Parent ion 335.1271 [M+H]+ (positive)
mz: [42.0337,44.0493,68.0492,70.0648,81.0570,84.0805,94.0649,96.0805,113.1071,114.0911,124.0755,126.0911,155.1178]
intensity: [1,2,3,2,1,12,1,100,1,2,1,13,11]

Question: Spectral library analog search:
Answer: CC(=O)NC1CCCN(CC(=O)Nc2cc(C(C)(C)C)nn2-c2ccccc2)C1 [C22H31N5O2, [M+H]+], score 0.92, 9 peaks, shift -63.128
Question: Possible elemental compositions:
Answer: C16H19ClN4O2 (+0.5 ppm), C9H19ClN10S (-1.5 ppm), C13H23Cl2F3N2 (+2.3 ppm), C14H20F6S (+2.5 ppm), C14H18N6O2S (-4.1 ppm); 38 CHNOPSFCl formulas within 5 ppm
Question: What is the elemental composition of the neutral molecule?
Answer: C16H19ClN4O2
Question: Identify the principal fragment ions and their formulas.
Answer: 155.1178 C8H15N2O+; 126.0911 C7H12NO+; 96.0805 C6H10N+; 84.0805 C5H10N+
Question: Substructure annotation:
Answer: amide; tertiary amine; benzene ring; piperidine; aryl chloride
Question: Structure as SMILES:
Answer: CC(=O)NC1CCCN(Cc2nc(-c3ccc(Cl)cc3)no2)C1
Question: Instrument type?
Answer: Orbitrap ID-X
Question: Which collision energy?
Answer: 60% (normalized)
